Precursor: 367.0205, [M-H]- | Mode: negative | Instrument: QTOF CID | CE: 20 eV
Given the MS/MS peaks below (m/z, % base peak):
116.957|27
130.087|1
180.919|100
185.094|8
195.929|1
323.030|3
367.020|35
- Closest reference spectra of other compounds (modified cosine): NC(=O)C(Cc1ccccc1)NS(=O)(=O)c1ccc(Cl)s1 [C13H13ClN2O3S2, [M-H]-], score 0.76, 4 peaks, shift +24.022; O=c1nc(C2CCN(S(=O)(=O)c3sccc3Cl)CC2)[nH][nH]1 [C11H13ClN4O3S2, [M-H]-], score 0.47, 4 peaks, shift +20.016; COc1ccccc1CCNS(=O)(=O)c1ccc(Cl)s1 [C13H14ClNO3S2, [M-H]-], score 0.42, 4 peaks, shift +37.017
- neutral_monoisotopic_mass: 368.0267
- Write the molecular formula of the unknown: C12H17ClN2O5S2
- Write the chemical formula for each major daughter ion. 185.094 C8H13N2O3-; 180.919 C4H2ClO2S2-; 116.957 C4H2ClS-
- Substructures: carboxylic acid; amide; sulfonamide; thiophene; aryl chloride
- What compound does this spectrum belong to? (2S)-2-[2-(5-chlorothiophene-2-sulfonamido)acetamido]hexanoic acid
- SMILES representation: CCCCC(NC(=O)CNS(=O)(=O)c1ccc(Cl)s1)C(=O)O
